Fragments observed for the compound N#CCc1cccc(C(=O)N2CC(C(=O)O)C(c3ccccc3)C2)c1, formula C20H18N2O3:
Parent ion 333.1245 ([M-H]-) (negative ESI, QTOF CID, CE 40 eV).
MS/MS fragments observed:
115.0546	5	C9H7-
116.0502	3	C8H6N-
117.0703	100	C9H9-
159.0558	7	C9H7N2O-
171.0555	6	C10H7N2O-
